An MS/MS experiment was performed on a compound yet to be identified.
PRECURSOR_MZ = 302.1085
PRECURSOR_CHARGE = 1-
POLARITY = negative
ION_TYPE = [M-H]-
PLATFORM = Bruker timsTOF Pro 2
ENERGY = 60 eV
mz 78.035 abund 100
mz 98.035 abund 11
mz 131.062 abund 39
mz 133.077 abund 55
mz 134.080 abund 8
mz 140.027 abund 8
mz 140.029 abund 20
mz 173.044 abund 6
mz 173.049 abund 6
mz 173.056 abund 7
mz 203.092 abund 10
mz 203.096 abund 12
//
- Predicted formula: C14H17N5OS
- Annotated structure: CC(c1cccnc1)N(C)C(=O)Nc1nc(C2CC2)ns1
